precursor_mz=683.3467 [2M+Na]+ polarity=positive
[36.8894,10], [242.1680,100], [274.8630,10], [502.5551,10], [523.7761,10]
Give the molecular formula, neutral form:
C16H22N6O2
What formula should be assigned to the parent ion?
C32H44N12NaO4+
Instrument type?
Bruker timsTOF Pro 2
Energy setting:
60 eV
CCS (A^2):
247.2
